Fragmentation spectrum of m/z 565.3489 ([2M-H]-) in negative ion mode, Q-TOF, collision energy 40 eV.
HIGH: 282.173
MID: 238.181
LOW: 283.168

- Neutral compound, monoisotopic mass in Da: 283.1784
- Empirical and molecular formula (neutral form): C15H25NO4
- Write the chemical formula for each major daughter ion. 282.173 C15H24NO4-, 238.181 C14H24NO2-
- Structure, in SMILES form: O=C(O)CC1CCCN(C(=O)CC2CCOCC2)CC1
